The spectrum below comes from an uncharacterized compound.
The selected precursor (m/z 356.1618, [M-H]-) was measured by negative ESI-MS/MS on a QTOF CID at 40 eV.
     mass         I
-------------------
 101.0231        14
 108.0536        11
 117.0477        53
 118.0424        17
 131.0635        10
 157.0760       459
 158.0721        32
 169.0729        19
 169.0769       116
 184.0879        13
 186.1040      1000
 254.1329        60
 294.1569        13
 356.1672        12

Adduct [M-H]- -> M = 356.1618 + 1.0073 = 357.1691 Da
Within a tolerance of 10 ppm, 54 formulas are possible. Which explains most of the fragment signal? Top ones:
C19H23N3O4 +0.6 ppm, 99%
C12H23N9O2S -1.3 ppm, 100%
C13H24N7O3P +3.5 ppm, 100%
Coverage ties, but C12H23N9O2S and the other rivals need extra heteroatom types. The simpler C19H23N3O4 is right (+0.6 ppm; RDBE 10).
Subformula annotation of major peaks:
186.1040 C11H12N3-, loss of C8H10O4
169.0769 C11H9N2-, loss of C8H13NO4
158.0721 C9H8N3-, loss of C10H14O4
157.0760 C10H9N2-, loss of C9H13NO4
117.0477 C7H5N2-, loss of C12H17NO4
It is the C19H23N3O4 compound drawn as c1ccc2nc(C3CCCN3C(=O)C3COC(CCC(=O)O)C3)[nH]c2c1.
